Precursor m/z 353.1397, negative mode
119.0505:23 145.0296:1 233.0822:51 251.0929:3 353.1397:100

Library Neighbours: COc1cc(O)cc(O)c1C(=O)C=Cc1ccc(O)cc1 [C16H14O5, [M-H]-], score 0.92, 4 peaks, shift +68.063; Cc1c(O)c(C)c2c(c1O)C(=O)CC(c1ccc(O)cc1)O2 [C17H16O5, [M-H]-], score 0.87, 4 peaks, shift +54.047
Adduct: [M-H]-
Formula: C21H22O5
Fragments: 233.0822 C13H13O4-, 119.0505 C8H7O-
Np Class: Shikimates and Phenylpropanoids / Flavonoids / Flavanones
Name: Isoxanthohumol(Sophora)
Smiles: COc1cc(O)c(CC=C(C)C)c2c1C(=O)CC(c1ccc(O)cc1)O2
Main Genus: Humulus
Instrument: Orbitrap ID-X
Collision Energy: NCE 20
